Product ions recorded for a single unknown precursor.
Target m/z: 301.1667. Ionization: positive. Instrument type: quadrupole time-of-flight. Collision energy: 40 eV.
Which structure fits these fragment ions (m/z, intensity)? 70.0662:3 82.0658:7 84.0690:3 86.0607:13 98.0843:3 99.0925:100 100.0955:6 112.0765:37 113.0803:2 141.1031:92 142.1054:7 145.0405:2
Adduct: [M+H]+
Neutral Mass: 300.1586
Precursor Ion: C16H21N4O2+
Fragments: 141.1031 C7H13N2O+; 112.0765 C6H10NO+; 99.0925 C5H11N2+; 86.0607 C4H8NO+; 82.0658 C5H8N+
Formula: C16H20N4O2
Rdbe: 9
Groups: amide, tertiary amine, nitrile, benzene ring, piperazine
Smiles: CC(=O)N1CCN(CCC(=O)Nc2ccccc2C#N)CC1
Name: 3-(4-acetylpiperazin-1-yl)-N-(2-cyanophenyl)propanamide
